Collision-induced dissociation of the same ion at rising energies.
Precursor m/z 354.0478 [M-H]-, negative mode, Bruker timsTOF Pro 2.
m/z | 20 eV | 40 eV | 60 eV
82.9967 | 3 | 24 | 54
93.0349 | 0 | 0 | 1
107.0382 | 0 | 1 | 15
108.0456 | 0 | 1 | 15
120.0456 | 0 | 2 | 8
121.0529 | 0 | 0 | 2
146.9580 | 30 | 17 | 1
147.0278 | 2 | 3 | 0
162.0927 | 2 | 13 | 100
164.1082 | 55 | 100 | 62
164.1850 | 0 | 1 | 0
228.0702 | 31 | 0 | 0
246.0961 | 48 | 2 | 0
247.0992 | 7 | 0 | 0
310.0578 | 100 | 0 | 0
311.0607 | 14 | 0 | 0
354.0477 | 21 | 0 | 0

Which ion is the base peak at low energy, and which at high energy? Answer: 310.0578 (C14H16NO3S2-) and 162.0927 (C10H12NO-), respectively.
{"fragments": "310.0578 C14H16NO3S2-, 228.0702 C10H14NO3S-, 164.1082 C10H14NO-, 162.0927 C10H12NO-, 146.9580 C4H3O2S2-, 108.0456 C6H6NO-, 107.0382 C6H5NO-, 82.9967 C4H3S-", "formula": "C15H17NO5S2", "name": "5-[(3-hydroxyphenyl)(2-methylpropyl)sulfamoyl]thiophene-3-carboxylic acid", "smiles": "CC(C)CN(c1cccc(O)c1)S(=O)(=O)c1cc(C(=O)O)cs1"}
